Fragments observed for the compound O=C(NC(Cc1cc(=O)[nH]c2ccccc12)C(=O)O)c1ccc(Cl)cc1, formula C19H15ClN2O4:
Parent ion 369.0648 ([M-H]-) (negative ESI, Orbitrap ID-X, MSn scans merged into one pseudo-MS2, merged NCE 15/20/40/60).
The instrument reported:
moz:170.0608; relInt:100; annotation:C11H8NO- | moz:325.0734; relInt:77; annotation:C18H14ClN2O2- | moz:154.0061; relInt:48; annotation:C7H5ClNO- | moz:41.9982; relInt:29; annotation:CNO- | moz:142.0660; relInt:20; annotation:C10H8N- | moz:158.0608; relInt:18; annotation:C10H8NO- | moz:369.0629; relInt:12; annotation:C19H14ClN2O4- | moz:214.0502; relInt:11; annotation:C12H8NO3-
